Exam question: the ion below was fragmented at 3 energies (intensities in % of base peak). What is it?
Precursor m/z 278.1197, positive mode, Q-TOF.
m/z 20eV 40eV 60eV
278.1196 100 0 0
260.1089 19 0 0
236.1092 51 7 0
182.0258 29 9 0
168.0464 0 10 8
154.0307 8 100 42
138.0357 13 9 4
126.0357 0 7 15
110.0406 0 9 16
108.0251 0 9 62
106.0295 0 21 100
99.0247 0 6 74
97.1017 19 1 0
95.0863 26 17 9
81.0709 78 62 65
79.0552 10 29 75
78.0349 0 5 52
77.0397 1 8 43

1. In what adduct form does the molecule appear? [M+H]+
2. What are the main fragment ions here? 260.1089 C15H15FNO2+; 236.1092 C13H15FNO2+; 182.0258 C8H5FNO3+; 168.0464 C8H7FNO2+; 154.0307 C7H5FNO2+; 138.0357 C7H5FNO+; 126.0357 C6H5FNO+; 110.0406 C6H5FN+
3. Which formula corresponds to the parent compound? C15H16FNO3
4. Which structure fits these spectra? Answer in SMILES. O=C(CC1=CCCCC1)Nc1cc(C(=O)O)ccc1F
